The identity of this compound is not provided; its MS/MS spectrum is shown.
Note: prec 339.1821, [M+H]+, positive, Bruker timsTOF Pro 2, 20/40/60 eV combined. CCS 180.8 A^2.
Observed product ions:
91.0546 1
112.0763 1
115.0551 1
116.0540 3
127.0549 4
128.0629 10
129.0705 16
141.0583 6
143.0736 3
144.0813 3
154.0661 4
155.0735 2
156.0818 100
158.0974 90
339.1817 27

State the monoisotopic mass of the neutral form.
338.1743
Assign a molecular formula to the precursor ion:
C19H23N4O2+
Base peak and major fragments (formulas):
158.0974 C11H12N+; 156.0818 C11H10N+; 154.0661 C11H8N+; 141.0583 C10H7N+; 127.0549 C10H7+
From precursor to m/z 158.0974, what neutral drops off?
C8H11N3O2
Proposed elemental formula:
C19H22N4O2
Compute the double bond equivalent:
11
Which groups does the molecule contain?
tertiary amine; benzene ring; pyridine; morpholine
Title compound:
6-methyl-3-{[(2R,6R)-2-methyl-6-(5-methyl-1,3,4-oxadiazol-2-yl)morpholin-4-yl]methyl}quinoline
Q: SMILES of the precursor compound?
Cc1ccc2ncc(CN3CC(C)OC(c4nnc(C)o4)C3)cc2c1
